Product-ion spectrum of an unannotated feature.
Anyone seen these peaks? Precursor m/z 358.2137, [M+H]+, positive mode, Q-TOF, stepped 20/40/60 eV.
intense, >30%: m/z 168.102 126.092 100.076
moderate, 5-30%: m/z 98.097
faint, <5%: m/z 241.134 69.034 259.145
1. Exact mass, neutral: 357.2052
2. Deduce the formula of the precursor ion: C20H28N3O3+
3. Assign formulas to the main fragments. 168.102 C9H14NO2+; 126.092 C7H12NO+; 100.076 C5H10NO+; 98.097 C6H12N+
4. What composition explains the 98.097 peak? C6H12N+
5. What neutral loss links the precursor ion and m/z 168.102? C11H14N2O
6. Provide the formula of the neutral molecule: C20H27N3O3
7. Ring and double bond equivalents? 9
8. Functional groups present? amide, lactam, benzene ring
9. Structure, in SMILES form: CC(CC(=O)Nc1cccc(N2CCCCC2=O)c1)N1CCCCC1=O
